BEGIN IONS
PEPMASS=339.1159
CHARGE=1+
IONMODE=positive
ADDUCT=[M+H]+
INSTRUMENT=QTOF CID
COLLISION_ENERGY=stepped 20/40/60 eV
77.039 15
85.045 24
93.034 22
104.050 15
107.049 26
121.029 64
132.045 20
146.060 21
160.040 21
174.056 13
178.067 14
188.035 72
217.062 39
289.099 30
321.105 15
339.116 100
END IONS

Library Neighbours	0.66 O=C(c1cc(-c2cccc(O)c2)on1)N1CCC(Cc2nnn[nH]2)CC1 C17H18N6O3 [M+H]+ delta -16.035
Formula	C16H16F2N2O4
Neutral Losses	H2O (water) to 321.105
Rdbe	9
Smiles	O=C(c1cc(-c2cccc(O)c2)on1)N1CCC(F)(F)C(CO)C1
